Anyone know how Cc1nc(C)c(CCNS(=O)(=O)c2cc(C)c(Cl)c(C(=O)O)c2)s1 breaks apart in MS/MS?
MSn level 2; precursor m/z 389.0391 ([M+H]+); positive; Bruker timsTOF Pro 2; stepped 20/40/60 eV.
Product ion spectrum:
| mass | I | label |
| ---: | ---: | ---: |
| 389.0400 | 1.00 | C15H18ClN2O4S2+ |
| 371.0292 | 0.09 | C15H16ClN2O3S2+ |
| 232.9679 | 0.04 |  |
| 216.9730 | 0.04 |  |
| 169.0059 | 0.10 | C8H6ClO2+ |
| 153.0110 | 0.06 |  |
| 140.0536 | 0.15 | C7H10NS+ |
| 127.0456 | 0.37 | C6H9NS+ |
| 126.0379 | 0.25 | C6H8NS+ |
| 113.0159 | 0.02 | C6H6Cl+ |
| 99.0268 | 0.12 |  |
| 77.0395 | 0.02 | C6H5+ |
CCS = 176.5
